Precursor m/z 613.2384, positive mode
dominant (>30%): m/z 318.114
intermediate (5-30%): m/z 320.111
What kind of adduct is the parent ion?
[2M+Na]+
Neutral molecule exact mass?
295.1242
What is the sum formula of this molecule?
C15H21NO3S
Top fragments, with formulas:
318.114 C15H21NNaO3S+
Instrument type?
Bruker timsTOF Pro 2
Which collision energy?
20 eV
Collision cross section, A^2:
238.4
